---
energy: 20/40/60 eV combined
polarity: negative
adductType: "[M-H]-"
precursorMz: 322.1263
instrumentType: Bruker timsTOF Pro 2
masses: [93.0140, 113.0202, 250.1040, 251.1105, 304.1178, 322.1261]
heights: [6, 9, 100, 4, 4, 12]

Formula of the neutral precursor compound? C17H19F2NO3. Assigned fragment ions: 304.1178 C17H16F2NO2-, 113.0202 C6H3F2-, 93.0140 C6H2F-. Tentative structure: O=C(O)CCN(Cc1ccc(F)c(F)c1)C(=O)C1CC1C1CC1. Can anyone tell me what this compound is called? 3-(1-{[1,1'-bi(cyclopropane)]-2-yl}-N-[(3,4-difluorophenyl)methyl]formamido)propanoic acid.
